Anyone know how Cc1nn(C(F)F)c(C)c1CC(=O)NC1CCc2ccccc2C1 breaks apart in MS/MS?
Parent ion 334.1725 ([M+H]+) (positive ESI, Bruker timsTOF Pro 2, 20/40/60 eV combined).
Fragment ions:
>30%: 91.0555 / 131.0863 / 184.0890 [C8H11FN3O+] / 314.1682 [C18H21FN3O+] / 334.1730 [C18H22F2N3O+]
5-30%: 103.0551 / 109.0775 / 116.0625 / 127.0536 [C10H7+] / 129.0710 / 137.0703 [C7H9N2O+] / 159.0738 [C7H9F2N2+] / 187.0679 [C8H9F2N2O+] / 204.0941 [C8H12F2N3O+]
<5%: 92.0526 / 128.0617 / 141.0821 [C7H10FN2+] / 161.0810 / 225.1374 / 294.1624 [C18H20N3O+]
Collision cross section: 198.1
